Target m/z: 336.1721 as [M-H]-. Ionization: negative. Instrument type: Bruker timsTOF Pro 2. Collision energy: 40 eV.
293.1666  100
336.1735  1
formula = C20H23N3O2
smiles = Cn1ccc(NC(=O)C2(Cc3ccccc3)CC3CCC2C3)nc1=O
